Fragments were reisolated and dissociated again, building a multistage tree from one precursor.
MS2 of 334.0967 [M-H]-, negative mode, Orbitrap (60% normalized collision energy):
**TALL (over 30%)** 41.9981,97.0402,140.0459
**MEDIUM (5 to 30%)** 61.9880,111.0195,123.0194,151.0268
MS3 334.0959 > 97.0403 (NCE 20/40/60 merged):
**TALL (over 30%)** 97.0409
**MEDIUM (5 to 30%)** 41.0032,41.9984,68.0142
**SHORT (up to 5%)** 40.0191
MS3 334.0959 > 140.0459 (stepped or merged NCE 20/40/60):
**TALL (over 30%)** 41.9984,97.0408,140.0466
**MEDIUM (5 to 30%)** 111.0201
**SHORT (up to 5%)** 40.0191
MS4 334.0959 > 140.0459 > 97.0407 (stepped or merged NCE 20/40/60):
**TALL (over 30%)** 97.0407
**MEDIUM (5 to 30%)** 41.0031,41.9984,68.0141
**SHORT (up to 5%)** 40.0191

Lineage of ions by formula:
C16H17ClN3O3- -(C12H12ClNO2)-> C4H5N2O-
C16H17ClN3O3- -(C11H11ClO)-> C5H6N3O2- -(CHNO)-> C4H5N2O-
Formula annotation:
C16H18ClN3O3
Structure, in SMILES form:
O=c1cc(CNC(=O)C(CCC)c2ccc(Cl)cc2)[nH]c(=O)[nH]1
